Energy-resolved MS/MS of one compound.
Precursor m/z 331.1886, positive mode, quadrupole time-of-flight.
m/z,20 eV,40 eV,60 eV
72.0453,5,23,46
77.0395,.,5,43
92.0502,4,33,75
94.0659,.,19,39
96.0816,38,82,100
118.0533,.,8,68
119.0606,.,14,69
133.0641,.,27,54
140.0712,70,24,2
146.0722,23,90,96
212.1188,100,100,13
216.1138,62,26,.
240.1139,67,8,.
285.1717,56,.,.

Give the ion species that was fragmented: [M+H]+
Major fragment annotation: 140.0712 C7H10NO2+; 96.0816 C6H10N+; 94.0659 C6H8N+; 92.0502 C6H6N+; 77.0395 C6H5+; 72.0453 C3H6NO+
Molecular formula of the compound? C16H22N6O2
Q: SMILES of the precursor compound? C1(O)(CC(=O)N(C)C)CCCN(c2nnnn2-c2ccccc2)C1
